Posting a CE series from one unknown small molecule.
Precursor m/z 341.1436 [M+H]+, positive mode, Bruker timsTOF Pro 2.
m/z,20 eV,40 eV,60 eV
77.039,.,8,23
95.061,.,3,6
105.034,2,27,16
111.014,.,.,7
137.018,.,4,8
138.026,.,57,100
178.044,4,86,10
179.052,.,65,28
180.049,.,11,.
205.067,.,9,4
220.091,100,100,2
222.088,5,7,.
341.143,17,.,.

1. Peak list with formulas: 220.091 C11H14N3S+, 178.044 C8H8N3S+, 105.034 C7H5O+, 77.039 C6H5+
2. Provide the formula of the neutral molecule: C18H20N4OS
3. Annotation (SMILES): c1c(-c2csc(C(CCC)NC(=O)c3ccccc3)n2)cnn1C
